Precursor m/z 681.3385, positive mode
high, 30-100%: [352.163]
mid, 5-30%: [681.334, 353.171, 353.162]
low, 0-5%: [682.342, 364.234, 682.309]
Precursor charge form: [2M+Na]+
Formula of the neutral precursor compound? C18H23N3O3
Major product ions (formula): 352.163 C18H23N3NaO3+
What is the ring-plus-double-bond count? 9
MS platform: Bruker timsTOF Pro 2
Energy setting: 20 eV
CCS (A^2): 260.2
